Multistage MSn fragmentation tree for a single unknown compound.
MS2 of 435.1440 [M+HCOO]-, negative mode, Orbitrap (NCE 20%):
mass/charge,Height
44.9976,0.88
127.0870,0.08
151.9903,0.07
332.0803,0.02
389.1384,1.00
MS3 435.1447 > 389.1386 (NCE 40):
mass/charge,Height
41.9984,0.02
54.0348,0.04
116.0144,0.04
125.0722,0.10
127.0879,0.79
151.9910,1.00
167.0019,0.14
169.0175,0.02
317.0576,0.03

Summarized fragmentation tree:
C20H24ClN4O5- -(CH2O2)-> C19H22ClN4O3-
Molecular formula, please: C19H23ClN4O3. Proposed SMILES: Clc1ccc2onc(N3CCC(C(=O)N(C)CC(=O)NC4CC4)CC3)c2c1.
